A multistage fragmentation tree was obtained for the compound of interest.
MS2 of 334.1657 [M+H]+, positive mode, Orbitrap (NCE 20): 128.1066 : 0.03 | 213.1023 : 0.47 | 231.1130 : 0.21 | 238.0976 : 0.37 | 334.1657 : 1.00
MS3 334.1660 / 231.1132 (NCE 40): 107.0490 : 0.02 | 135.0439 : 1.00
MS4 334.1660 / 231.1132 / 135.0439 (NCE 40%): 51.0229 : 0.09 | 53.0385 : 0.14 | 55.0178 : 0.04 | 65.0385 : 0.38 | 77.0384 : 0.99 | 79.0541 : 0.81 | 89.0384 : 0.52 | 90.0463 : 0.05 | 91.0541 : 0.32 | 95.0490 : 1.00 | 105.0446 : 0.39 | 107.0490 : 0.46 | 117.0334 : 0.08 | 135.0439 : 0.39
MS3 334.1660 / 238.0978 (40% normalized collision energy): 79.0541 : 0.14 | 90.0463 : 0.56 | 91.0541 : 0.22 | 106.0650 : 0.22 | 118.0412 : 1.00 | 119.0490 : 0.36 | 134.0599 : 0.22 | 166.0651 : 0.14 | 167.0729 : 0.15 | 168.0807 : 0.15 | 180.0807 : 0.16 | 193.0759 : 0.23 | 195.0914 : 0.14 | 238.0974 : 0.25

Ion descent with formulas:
C19H20N5O+, minus C5H8N2 gives C14H12N3O+
Formula	C19H19N5O
Smiles	Cc1cc(C)n(Cc2cccc(C(=O)NN=Cc3cccnc3)c2)n1
